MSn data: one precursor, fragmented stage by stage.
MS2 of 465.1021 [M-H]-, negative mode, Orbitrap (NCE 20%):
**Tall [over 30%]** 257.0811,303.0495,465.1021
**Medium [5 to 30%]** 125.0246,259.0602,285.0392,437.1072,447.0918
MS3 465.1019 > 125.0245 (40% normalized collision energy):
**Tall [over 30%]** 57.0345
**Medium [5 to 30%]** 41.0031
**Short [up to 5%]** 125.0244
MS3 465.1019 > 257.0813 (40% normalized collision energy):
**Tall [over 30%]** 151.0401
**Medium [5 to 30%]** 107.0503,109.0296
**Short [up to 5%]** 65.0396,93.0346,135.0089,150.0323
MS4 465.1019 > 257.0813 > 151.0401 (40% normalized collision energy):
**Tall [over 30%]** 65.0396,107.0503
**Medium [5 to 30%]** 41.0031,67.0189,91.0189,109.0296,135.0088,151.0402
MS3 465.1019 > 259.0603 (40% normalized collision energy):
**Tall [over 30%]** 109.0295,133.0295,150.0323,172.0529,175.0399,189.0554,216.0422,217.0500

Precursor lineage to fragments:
C21H21O12- -(C15H16O9)-> C6H5O3-
C21H21O12- -(C6H8O8)-> C15H13O4- -(C7H6O)-> C8H7O3-
C21H21O12- -(C7H10O7)-> C14H11O5-
Neutral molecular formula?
C21H22O12
Candidate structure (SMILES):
O=C1c2c(O)cc(O)cc2OC(c2ccc(O)c(OC3OC(CO)C(O)C(O)C3O)c2)C1O
